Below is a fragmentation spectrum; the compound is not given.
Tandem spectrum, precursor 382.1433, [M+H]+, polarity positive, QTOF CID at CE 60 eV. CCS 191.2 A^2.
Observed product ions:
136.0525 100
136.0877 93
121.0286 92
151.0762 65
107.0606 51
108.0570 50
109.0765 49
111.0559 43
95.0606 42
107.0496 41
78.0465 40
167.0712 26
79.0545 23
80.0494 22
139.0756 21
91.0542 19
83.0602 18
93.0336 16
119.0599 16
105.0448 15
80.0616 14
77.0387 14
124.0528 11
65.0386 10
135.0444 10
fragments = 151.0762 C9H11O2+, 136.0877 C7H10N3+, 109.0765 C6H9N2+, 108.0570 C5H6N3+, 107.0606 C6H7N2+
formula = C17H23N3O5S
groups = methoxy; sulfonamide; benzene ring; morpholine; pyrazole
smiles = COc1cc(C)c(S(=O)(=O)N2CCOC(c3cnn(C)c3)C2)cc1OC
